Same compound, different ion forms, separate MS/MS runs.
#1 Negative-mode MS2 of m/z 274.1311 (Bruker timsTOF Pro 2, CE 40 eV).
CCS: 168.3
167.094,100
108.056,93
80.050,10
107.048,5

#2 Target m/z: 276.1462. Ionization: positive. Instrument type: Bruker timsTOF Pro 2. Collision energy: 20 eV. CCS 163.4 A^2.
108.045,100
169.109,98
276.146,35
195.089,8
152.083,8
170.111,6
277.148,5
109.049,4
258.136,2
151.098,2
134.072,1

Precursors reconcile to 275.1384 from 274.1311 as [M-H]-, 275.1389 from 276.1462 as [M+H]+.
{"formula": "C13H17N5O2", "fragments": "from the [M+H]+ precursor, 195.089 C8H11N4O2+; 169.109 C7H13N4O+; 152.083 C7H10N3O+; 108.045 C6H6NO+", "smiles": "Cc1[nH]ccc1C(=O)NCC1CCC(c2ncn[nH]2)O1"}
